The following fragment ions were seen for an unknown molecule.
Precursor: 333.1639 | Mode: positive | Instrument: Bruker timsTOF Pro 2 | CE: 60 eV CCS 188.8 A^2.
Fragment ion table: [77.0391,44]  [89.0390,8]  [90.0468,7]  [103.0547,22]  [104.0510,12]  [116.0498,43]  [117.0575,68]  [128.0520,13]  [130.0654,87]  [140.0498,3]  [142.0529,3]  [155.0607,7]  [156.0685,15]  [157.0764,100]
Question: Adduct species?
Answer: [M+H]+
Question: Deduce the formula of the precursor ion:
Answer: C18H25N2O2S+
Question: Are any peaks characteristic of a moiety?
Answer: 77.0391 = phenyl
Question: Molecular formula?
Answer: C18H24N2O2S
Question: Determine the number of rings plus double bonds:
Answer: 8
Question: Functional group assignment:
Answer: benzene ring; pyrazole
Question: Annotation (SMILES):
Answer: O=S(=O)(CCCC1CCCC1)Cc1ccn(-c2ccccc2)n1
